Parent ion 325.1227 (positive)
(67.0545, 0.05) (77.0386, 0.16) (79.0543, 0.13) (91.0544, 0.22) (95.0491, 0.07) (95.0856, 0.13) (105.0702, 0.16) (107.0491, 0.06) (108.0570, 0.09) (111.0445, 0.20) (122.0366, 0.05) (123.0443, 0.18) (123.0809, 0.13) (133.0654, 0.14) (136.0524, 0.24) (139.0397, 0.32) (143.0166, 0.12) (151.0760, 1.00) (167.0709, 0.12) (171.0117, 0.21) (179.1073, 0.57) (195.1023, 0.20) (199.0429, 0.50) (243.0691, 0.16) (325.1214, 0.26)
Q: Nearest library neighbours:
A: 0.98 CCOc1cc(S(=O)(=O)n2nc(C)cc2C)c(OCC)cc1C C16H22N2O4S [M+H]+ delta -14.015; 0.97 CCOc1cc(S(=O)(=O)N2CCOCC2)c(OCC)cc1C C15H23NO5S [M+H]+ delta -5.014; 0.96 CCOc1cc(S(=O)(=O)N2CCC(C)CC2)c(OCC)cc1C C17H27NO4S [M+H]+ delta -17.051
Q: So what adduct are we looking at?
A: [M+H]+
Q: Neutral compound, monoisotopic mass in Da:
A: 324.1144
Q: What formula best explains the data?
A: C15H20N2O4S
Q: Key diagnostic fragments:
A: 77.0386 = phenyl
Q: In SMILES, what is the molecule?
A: CCOc1cc(S(=O)(=O)n2ccnc2C)c(OCC)cc1C
Q: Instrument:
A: Bruker timsTOF Pro 2
Q: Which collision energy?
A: 20/40/60 eV combined
Q: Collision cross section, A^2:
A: 174.3
